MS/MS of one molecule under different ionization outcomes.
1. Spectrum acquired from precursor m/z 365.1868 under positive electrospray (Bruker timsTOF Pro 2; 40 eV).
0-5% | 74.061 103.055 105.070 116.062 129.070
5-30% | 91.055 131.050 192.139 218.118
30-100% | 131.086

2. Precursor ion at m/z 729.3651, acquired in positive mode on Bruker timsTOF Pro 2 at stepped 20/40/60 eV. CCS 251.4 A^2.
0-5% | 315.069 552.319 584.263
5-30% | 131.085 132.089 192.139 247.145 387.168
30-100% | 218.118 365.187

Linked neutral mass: 364.1795 from 365.1868 as [M+H]+, 364.1789 from 729.3651 as [2M+H]+
Candidate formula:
C22H24N2O3
What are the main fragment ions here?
from the [2M+H]+ precursor, 365.187 C22H25N2O3+, 247.145 C14H19N2O2+, 218.118 C13H16NO2+, 192.139 C12H18NO+, 131.085 C10H11+
Output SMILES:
c1ccccc1CCC1CN(C(=O)NCc2coc3ccccc23)CCO1
What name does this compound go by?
N-[(1-benzofuran-3-yl)methyl]-2-(2-phenylethyl)morpholine-4-carboxamide
